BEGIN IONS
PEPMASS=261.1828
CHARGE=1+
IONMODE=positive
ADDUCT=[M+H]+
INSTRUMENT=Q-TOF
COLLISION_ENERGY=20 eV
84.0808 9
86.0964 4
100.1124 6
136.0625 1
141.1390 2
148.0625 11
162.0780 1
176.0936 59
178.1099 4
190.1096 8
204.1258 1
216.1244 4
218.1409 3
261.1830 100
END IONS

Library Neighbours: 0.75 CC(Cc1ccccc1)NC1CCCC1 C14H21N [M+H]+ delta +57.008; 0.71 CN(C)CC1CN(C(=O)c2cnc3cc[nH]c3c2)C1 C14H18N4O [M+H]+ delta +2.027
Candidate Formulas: C15H23F3 (+1.3 ppm), C13H20N6 (+2.2 ppm), C12H25ClN4 (-4.8 ppm), C12H24N2O4 (+7.4 ppm); 6 CHNOPSFCl formulas within 10 ppm
Formula: C13H20N6
Precursor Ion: C13H21N6+
Smiles: CCN1CCCN(c2nccn3cnnc23)C(C)C1
Name: 4-ethyl-2-methyl-1-{[1,2,4]triazolo[4,3-a]pyrazin-8-yl}-1,4-diazepane
